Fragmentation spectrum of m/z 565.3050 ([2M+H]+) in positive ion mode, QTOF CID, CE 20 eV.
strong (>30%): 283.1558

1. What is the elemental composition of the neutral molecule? C16H18N4O
2. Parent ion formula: C32H37N8O2+
3. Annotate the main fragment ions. 283.1558 C16H19N4O+
